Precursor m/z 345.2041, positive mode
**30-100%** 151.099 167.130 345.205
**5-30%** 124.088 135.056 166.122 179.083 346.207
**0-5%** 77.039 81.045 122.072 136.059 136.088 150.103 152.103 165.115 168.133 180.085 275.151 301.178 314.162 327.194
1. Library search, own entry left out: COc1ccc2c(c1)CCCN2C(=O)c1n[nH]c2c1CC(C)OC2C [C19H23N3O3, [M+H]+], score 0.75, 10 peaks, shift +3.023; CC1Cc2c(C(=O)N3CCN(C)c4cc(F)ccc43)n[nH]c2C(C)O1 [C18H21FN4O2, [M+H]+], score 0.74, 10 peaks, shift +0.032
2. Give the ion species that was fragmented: [M+H]+
3. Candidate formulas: C17H24N6O2 (+2.2 ppm), C17H32N2OS2 (+3.5 ppm), C22H26F2O (+4.8 ppm), C19H33ClOS (+8.0 ppm); 38 CHNOPSFCl formulas within 10 ppm
4. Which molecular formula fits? C17H24N6O2
5. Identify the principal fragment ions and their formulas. 327.194 C17H23N6O+; 179.083 C9H11N2O2+; 167.130 C8H15N4+; 151.099 C7H11N4+; 135.056 C7H7N2O+; 124.088 C6H10N3+; 81.045 C4H5N2+
6. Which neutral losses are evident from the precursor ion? H2O (water) to 327.194
7. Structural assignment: C1(C)OC(C)Cc2c(C(=O)N(C)Cc3ccnc(N(C)C)n3)n[nH]c21
8. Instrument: Bruker timsTOF Pro 2
9. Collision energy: 20/40/60 eV combined
10. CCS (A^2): 191.4
